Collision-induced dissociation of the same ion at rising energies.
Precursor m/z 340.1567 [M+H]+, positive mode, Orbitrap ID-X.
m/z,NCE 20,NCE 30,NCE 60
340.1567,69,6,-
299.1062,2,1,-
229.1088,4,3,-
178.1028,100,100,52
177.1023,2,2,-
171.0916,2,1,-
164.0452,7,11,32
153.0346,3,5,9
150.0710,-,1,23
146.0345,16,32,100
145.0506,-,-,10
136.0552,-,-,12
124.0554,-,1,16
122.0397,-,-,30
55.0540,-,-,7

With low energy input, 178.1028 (C11H13FN+) is the prominent product ion; with high energy input, 146.0345 (C7H4N3O+) is.
{"fragments": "178.1028 C11H13FN+, 150.0710 C9H9FN+, 146.0345 C7H4N3O+, 145.0506 C7H5N4+, 136.0552 C8H7FN+, 124.0554 C7H7FN+, 122.0397 C7H5FN+", "formula": "C18H18FN5O", "smiles": "O=C(NC1CCCN(c2ccccc2F)C1)c1cnn2cccnc12"}
